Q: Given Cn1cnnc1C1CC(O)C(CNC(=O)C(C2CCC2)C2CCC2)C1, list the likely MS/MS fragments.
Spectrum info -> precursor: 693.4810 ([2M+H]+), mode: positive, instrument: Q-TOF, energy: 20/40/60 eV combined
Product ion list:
strong (>30%): 347.2451 [C19H31N4O2+]
medium (5-30%): 179.1302 [C9H15N4+] 197.1404 [C9H17N4O+] 329.2363 [C19H29N4O+]
weak (<5%): 162.1042 [C9H12N3+] 180.1140 [C9H14N3O+]
CCS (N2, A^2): 266.6
